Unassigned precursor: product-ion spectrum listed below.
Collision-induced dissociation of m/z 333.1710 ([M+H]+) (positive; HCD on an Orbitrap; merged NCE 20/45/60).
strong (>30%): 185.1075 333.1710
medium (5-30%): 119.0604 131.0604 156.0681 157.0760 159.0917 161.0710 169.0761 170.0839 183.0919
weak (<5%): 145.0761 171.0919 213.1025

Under [M+H]+, neutral M equals 333.1710 - 1.0073 = 332.1637 Da.
23 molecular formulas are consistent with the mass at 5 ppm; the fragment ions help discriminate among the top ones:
C20H20N4O 0.0 ppm, 100%
C10H18F2N10O +1.2 ppm, 94%
C17H21FN4O2 -3.4 ppm, 100%
C13H17FN10 +4.7 ppm, 94%
C18H25N2O2P -4.9 ppm, 100%
Rather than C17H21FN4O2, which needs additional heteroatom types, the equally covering C20H20N4O is selected (0.0 ppm, RDBE 13).
Can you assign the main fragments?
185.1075 C12H13N2+, loss of C8H8N2O
170.0839 C11H10N2+, loss of C9H11N2O
169.0761 C11H9N2+, loss of C9H12N2O
157.0760 C10H9N2+, loss of C10H12N2O
156.0681 C10H8N2+, loss of C10H13N2O
Fragment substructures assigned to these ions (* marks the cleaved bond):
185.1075 *CCC(CC*)c1nc2ccccc2[nH]1
Match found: C20H20N4O / n1c(N2CCC(c3nc4ccccc4[nH]3)CC2)oc2ccc(C)cc12
